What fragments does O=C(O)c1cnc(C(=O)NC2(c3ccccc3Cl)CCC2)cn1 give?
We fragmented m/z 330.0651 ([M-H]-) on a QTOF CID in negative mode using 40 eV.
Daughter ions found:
+ (up to 5%)	258.0478,121.0320,112.9891,194.0728,122.0345,148.0533
++ (5 to 30%)	230.0119,127.0061,286.0756
+++ (over 30%)	79.0309
